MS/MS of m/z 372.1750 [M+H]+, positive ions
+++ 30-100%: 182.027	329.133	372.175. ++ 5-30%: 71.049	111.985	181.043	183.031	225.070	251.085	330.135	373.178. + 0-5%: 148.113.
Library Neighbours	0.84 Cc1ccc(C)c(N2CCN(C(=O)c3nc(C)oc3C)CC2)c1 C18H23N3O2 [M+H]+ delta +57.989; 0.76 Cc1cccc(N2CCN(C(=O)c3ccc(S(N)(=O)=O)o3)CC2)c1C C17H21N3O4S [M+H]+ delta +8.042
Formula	C20H25N3O2S
Fragments	329.133 C18H21N2O2S+; 182.027 C8H8NO2S+; 181.043 C8H9N2OS+; 111.985 C4H2NOS+; 71.049 C4H7O+
Rdbe	10
Groups	amide; aniline nitrogen; benzene ring; piperazine; thiazole
Smiles	c1(C(=O)N2CCN(c3cccc(C)c3C)CC2)csc(C2CCCO2)n1
Instrument	Bruker timsTOF Pro 2
Collision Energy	stepped 20/40/60 eV
Ccs	194.1
